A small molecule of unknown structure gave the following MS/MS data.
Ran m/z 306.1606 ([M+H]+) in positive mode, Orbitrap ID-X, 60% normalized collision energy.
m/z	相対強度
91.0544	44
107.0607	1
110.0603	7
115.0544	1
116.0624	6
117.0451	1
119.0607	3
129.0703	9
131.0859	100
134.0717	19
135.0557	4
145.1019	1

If [M+H]+ is correct, the neutral compound is 306.1606 - 1.0073 = 305.1533 Da.
5 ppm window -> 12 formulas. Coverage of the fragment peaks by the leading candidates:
C19H19N3O +1.7 ppm, 100%
C16H20FN3O2 -2.1 ppm, 100%
C9H17F2N9O +3.0 ppm, 98%
C9H20FN9S -4.3 ppm, 92%
Fragment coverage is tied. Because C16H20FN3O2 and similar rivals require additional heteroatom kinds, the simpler C19H19N3O is chosen (+1.7 ppm; RDBE 12).
The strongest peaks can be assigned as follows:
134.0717 C7H8N3+, loss of C12H12O
131.0859 C10H11+, loss of C9H9N3O
129.0703 C10H9+, loss of C9H11N3O
116.0624 C9H8+, loss of C10H12N3O
91.0544 C7H7+, loss of C12H13N3O; benzyl/tropylium
Substructures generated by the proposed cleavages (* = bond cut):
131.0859 *C1CCCc2ccccc21
129.0703 *C1CCCc2ccccc21
116.0624 *CCCc1ccccc1*
91.0544 *Cc1ccccc1*
Structure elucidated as Cc1cccnc1-c1noc(CC2CCCc3ccccc32)n1; its formula is C19H19N3O.
